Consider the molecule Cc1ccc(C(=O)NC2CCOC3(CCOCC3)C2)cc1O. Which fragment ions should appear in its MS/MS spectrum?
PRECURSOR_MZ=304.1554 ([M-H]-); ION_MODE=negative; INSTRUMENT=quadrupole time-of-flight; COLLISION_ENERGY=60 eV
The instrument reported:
| m/z | rel. int. | ion |
|---|---|---|
| 188.072 | 4 | C11H10NO2- |
| 176.071 | 14 | C10H10NO2- |
| 150.056 | 11 | C8H8NO2- |
| 149.060 | 3 | C9H9O2- |
| 132.046 | 10 | C8H6NO- |
| 131.038 | 3 | C8H5NO- |
| 107.051 | 100 | C7H7O- |
| 106.043 | 36 | C7H6O- |
